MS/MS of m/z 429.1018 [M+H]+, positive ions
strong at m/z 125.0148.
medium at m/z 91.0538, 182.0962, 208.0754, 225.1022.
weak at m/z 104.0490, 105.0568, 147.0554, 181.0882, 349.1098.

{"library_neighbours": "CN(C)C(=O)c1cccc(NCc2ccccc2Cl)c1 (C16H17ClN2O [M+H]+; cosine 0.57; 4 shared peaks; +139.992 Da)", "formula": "C22H21ClN2O3S", "fragments": "225.1022 C14H13N2O+, 208.0754 C14H10NO+, 182.0962 C13H12N+, 125.0148 C7H6Cl+, 91.0538 C7H7+", "groups": "amide; aniline nitrogen; sulfonamide; benzene ring; aryl chloride", "name": "N-(2-chlorobenzyl)-4-{[(methylsulfonyl)anilino]methyl}benzamide", "smiles": "CS(=O)(=O)N(Cc1ccc(C(=O)NCc2ccccc2Cl)cc1)c1ccccc1", "instrument": "Orbitrap ID-X", "collision_energy": "60% (normalized)"}
